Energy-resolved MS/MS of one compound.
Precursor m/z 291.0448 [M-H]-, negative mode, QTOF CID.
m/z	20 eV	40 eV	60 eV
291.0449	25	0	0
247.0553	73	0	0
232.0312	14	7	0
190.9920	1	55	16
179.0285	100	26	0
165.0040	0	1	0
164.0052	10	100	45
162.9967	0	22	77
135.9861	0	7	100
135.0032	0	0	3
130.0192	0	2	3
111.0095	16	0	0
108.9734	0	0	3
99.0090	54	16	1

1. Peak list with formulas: 247.0553 C12H11N2O2S-; 232.0312 C11H8N2O2S-; 190.9920 C8H3N2O2S-; 179.0285 C8H7N2OS-; 164.0052 C7H4N2OS-; 162.9967 C7H3N2OS-; 111.0095 C5H3O3-; 99.0090 C4H3O3-
2. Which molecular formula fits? C13H12N2O4S
3. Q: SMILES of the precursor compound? OC(=O)C1CC(=O)N(c2nc3ccc(OC)cc3s2)C1
